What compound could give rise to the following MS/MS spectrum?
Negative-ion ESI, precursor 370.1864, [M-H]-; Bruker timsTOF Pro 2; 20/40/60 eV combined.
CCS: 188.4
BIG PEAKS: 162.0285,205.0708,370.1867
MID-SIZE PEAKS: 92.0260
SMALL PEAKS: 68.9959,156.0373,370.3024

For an [M-H]- ion, the uncharged species has mass 370.1864 + 1.0073 = 371.1937 Da.
formula_candidates=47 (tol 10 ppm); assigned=C17H24F3N5O; error=+1.0 ppm; rdbe=7
Identify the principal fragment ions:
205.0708 C7H8F3N4-, loss of C10H15NO
162.0285 C5H3F3N3-, loss of C12H20N2O
156.0373 C6H4F2N3-, loss of C11H19FN2O
92.0260 C4H2N3-, loss of C13H21F3N2O
Pieces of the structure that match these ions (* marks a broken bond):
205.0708 *NCCNc1nccc(C(F)(F)F)n1
162.0285 *Nc1nccc(C(F)(F)F)n1
92.0260 *Nc1nccc(*)n1
Match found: C17H24F3N5O / NC1C2CCCC1CC(C(=O)NCCNc1nccc(C(F)(F)F)n1)C2
